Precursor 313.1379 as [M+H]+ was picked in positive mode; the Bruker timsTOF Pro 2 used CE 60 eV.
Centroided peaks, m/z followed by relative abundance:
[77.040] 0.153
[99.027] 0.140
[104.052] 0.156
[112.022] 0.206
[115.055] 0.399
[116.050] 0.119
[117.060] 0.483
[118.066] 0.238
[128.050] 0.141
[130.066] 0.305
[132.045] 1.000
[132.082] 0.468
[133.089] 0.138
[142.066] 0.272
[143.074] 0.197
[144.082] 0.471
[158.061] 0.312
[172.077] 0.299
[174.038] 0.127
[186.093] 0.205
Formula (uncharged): C18H20N2OS. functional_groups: amide; benzene ring; thiazole. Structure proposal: Cc1nc(CC2CC2)sc1C(=O)N1CCCc2ccccc21.
